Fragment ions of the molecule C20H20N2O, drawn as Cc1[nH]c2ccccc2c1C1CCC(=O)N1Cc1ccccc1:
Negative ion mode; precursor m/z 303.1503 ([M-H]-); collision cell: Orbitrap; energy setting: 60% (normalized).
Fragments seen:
major: 170.097 [C12H12N-]
moderate: 142.066 [C10H8N-], 155.073 [C11H9N-]
